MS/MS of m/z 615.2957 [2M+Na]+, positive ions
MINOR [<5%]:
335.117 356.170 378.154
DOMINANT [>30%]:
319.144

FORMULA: C15H21FN2O3
RDBE: 6
INSTRUMENT: Bruker timsTOF Pro 2
COLLISION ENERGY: 20/40/60 eV combined
CCS: 240.0
